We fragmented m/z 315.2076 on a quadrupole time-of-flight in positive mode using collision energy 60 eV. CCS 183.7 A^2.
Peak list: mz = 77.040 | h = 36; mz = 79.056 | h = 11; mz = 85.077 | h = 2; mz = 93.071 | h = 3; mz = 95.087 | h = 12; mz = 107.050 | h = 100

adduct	[M+H]+
neutral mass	314.1994
formula	C19H26N2O2
groups	amide, phenol, tertiary amine, benzene ring, piperazine
smiles	O=C(CC1=CCCCC1)N1CCN(Cc2cccc(O)c2)CC1
name	2-(cyclohex-1-en-1-yl)-1-{4-[(3-hydroxyphenyl)methyl]piperazin-1-yl}ethan-1-one
